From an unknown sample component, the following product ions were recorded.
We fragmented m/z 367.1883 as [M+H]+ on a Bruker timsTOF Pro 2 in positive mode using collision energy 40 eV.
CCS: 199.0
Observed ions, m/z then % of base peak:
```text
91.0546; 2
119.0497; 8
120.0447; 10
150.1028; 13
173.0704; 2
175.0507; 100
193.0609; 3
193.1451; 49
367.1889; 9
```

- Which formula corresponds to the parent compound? C19H22N6O2
- Groups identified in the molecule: amide, furan, pyrazole
- Canonical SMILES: Cc1ccc(-c2cc(C(=O)N3CCn4c(nnc4C4CCCC4)C3)[nH]n2)o1
